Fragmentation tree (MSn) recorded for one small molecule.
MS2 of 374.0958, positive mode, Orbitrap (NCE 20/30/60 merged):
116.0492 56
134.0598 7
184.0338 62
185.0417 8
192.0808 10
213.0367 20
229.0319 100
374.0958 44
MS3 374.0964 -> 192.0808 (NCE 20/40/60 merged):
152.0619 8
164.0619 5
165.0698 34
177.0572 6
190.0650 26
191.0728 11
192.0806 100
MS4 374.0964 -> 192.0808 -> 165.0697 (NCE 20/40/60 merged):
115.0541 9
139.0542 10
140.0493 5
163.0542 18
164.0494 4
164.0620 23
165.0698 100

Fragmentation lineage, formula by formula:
C21H16N3O2S+ -(C7H6N2O2S)-> C14H10N+ -(CHN)-> C13H9+
ADDUCT	[M+H]+
FORMULA	C21H15N3O2S
SMILES	N#Cc1ccccc1CN1N=C(c2ccccc2)c2ccccc2S1(=O)=O
